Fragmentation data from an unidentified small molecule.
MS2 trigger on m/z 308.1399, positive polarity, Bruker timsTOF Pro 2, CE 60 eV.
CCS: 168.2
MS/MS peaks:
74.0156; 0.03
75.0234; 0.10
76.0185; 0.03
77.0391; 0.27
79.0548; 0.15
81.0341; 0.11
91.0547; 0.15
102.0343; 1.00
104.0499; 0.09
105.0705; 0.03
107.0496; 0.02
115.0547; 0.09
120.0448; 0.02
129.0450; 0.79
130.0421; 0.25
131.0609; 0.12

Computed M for [M+H]+: 308.1399 - 1.0073 = 307.1326
31 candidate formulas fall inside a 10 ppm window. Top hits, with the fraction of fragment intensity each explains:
C18H17N3O2 +1.8 ppm, 100%
C15H18FN3O3 -1.9 ppm, 100%
C11H14FN9O +6.8 ppm, 100%
C15H21N3O2S -9.2 ppm, 100%
Tie-break: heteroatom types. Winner C18H17N3O2 (+1.8 ppm, RDBE 12); runner-up C15H18FN3O3 needs more element kinds.
Interpretation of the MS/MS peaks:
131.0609 C8H7N2+, loss of C10H11NO2
129.0450 C8H5N2+, loss of C10H13NO2
104.0499 C7H6N+, loss of C11H12N2O2
102.0343 C7H4N+, loss of C11H14N2O2
91.0547 C7H7+, loss of C11H11N3O2
81.0341 C5H5O+, loss of C13H13N3O
79.0548 C6H7+, loss of C12H11N3O2
77.0391 C6H5+, loss of C12H13N3O2; phenyl
75.0234 C6H3+, loss of C12H15N3O2
Matched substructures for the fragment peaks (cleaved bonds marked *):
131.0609 *c1nncc2ccccc12
129.0450 *c1nncc2ccccc12
81.0341 *C(*)c1ccco1
This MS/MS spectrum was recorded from O=C(c1nncc2ccccc12)N1CCCCC1c1ccco1, which has the formula C18H17N3O2.
